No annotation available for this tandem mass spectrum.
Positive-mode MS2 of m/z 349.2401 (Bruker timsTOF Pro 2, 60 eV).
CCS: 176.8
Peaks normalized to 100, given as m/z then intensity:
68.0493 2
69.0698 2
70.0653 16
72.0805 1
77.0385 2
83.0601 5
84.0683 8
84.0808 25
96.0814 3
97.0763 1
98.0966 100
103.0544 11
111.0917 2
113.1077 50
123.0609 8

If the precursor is [M+H]+, then M = 349.2401 - 1.0073 = 348.2328 Da.
Accurate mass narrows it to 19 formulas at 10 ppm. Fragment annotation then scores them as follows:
C19H29FN4O +0.8 ppm, 100%
C21H33ClN2 -1.2 ppm, 96%
C22H28N4 +4.1 ppm, 96%
C19H32N4S -5.6 ppm, 96%
m/z 123.0609 cannot arise from C22H28N4, but from C19H29FN4O it is readily C8H8F+.
Top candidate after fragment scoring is C19H29FN4O at +0.8 ppm with RDBE 7.
Going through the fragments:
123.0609 C8H8F+, loss of C11H22N4O
113.1077 C6H13N2+, loss of C13H17FN2O
103.0544 C8H7+, loss of C11H23FN4O
98.0966 C6H12N+, loss of C13H18FN3O
84.0808 C5H10N+, loss of C14H20FN3O
84.0683 C4H8N2+, loss of C15H22FN2O
83.0601 C4H7N2+, loss of C15H23FN2O
70.0653 C4H8N+, loss of C15H22FN3O; pyrrolinium (proline/pyrrolidine immonium)
Substructure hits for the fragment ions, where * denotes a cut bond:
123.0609 *CCc1ccc(F)cc1
103.0544 *CCc1ccc(*)cc1
98.0966 *CCN1CCCC1
84.0808 *CN1CCCC1
The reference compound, O=C(NCCc1ccc(F)cc1)N1CCN(CCN2CCCC2)CC1, has the formula C19H29FN4O.
